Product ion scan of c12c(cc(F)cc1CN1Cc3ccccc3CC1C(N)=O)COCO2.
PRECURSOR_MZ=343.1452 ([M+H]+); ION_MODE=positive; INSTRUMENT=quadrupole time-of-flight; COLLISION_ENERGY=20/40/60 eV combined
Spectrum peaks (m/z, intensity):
- 83.0293:15 [C5H4F+]
- 109.0451:72 [C7H6F+]
- 130.0655:30 [C9H8N+]
- 137.0399:100 [C8H6FO+]
- 139.0527:2
- 167.0506:16 [C9H8FO2+]
- 175.0869:4 [C10H11N2O+]
- 268.1134:17 [C17H15FNO+]
- 298.1240:18 [C18H17FNO2+]
- 313.1355:39 [C18H18FN2O2+]
- 343.1458:34 [C19H20FN2O3+]
Ion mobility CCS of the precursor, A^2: 176.1
